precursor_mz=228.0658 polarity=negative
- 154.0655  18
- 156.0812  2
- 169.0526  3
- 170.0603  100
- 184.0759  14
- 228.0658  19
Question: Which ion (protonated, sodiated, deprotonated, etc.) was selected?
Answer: [M-H]-
Question: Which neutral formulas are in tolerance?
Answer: C11H13F2NS (-2.6 ppm), C6H8FN7O2 (+3.2 ppm), C13H11NO3 (-3.6 ppm); 7 CHNOPSFCl formulas within 5 ppm
Question: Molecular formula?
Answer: C13H11NO3
Question: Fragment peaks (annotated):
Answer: 184.0759 C12H10NO-; 170.0603 C11H8NO-; 154.0655 C11H8N-
Question: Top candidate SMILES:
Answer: COc1ccc(-c2cncc(C(=O)O)c2)cc1
Question: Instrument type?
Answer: Orbitrap ID-X
Question: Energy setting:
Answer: NCE 20
